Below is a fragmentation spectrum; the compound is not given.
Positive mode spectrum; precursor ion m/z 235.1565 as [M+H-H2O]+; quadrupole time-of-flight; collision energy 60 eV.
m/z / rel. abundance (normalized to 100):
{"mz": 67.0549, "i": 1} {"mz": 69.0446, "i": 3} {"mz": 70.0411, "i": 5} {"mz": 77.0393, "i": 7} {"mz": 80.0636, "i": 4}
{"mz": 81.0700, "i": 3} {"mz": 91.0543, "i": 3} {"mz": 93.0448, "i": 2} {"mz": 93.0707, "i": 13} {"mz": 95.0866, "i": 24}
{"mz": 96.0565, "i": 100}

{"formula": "C12H20N4O2", "smiles": "C1CCCC(O)(CC(=O)NC(C)c2nc[nH]n2)C1"}
